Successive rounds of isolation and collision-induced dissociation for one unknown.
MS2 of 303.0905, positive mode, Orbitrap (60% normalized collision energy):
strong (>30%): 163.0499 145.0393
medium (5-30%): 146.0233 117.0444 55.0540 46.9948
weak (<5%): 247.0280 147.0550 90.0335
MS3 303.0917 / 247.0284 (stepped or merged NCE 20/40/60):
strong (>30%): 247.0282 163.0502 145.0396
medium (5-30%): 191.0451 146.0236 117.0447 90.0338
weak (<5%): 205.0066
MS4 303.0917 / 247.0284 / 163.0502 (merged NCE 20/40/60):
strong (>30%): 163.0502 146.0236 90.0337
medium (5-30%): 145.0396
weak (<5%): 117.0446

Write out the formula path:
C14H15N4O2S+, minus C4H8 gives C10H7N4O2S+
1. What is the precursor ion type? [M+H]+
2. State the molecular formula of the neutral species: C14H14N4O2S
3. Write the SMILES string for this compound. CCCCSc1nc(=O)c2nc3ccccc3c(=O)n2[nH]1
